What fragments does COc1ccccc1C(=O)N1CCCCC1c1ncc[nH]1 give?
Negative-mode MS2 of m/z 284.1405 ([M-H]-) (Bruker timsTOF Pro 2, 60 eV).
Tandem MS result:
>30%: m/z 93.0351 [C6H5O-]
5-30%: m/z 118.0294 [C7H4NO-], 117.0445 [C7H5N2-], 119.0614 [C7H7N2-], 91.0199 [C6H3O-]
<5%: m/z 136.0429, 106.0536 [C6H6N2-], 90.0349 [C6H4N-], 104.0515 [C7H6N-], 196.0528 [C11H6N3O-]
Ion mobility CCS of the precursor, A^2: 166.2
